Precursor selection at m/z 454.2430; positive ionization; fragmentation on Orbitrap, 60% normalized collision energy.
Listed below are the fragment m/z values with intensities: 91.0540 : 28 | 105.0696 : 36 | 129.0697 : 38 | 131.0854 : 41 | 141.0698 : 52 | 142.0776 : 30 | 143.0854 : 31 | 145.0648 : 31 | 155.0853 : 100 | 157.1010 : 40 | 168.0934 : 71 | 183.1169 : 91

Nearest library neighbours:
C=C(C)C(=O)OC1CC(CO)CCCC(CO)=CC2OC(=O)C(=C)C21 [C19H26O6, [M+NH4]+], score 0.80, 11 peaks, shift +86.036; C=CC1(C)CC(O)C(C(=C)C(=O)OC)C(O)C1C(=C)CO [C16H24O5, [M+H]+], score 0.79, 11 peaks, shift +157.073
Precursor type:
[M+NH4]+
Determine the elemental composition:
C23H32O8
Assigned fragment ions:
105.0696 C8H9+, 91.0540 C7H7+
NP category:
Terpenoids; Sesquiterpenoids
Annotated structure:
O(CC1=C(C(C)CCCOC(C)=O)C(OC(C)=O)C2C(=C)C(=O)OC2C1)C(=O)C(C)C
Reported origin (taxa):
Eriophyllum lanatum
